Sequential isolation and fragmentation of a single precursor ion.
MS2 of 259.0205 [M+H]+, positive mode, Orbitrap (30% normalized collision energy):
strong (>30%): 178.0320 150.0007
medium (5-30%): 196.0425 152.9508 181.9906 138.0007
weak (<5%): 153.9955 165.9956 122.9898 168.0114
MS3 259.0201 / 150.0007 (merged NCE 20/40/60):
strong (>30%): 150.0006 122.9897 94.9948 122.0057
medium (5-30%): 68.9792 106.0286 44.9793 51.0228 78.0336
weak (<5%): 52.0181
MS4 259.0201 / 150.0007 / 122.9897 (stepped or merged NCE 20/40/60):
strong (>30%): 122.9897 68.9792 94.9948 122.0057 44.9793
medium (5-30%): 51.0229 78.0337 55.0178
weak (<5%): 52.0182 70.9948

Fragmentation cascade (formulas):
C9H11N2O3S2+, minus C2H7NO2S gives C7H4NOS+, minus CHN gives C6H3OS+
Formula	C9H10N2O3S2
Class	Benzothiazoles
Smiles	CCOc1ccc2nc(S(N)(=O)=O)sc2c1
Name	ethoxzolamide
